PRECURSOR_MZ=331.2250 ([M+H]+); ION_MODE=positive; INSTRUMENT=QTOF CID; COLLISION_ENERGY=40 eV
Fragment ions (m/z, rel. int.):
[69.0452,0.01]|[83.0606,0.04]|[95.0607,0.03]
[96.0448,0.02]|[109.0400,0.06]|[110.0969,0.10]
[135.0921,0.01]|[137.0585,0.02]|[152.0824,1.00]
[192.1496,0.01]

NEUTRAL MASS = 330.2168
PRECURSOR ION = C17H27N6O+
FRAGMENTS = 152.0824 C7H10N3O+; 110.0969 C7H12N+; 109.0400 C5H5N2O+
FORMULA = C17H26N6O
RDBE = 8
GROUPS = methoxy; tertiary amine; aniline nitrogen; piperidine; pyrazole; pyrimidine
SMILES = COc1ccnc(N(C)CC2CCCN(C)C2c2ccnn2C)n1
